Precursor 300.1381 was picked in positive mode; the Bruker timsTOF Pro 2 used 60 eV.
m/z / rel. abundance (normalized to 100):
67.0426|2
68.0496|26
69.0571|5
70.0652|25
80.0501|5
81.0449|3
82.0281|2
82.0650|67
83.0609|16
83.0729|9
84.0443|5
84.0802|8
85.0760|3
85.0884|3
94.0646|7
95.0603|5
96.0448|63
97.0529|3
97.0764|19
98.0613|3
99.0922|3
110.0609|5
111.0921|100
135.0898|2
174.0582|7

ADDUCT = [M+H]+
NEUTRAL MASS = 299.1304
FORMULA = C13H21N3O3S
SMILES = Cc1cc(CN2CCCN(S(=O)(=O)C3CC3)CC2)on1
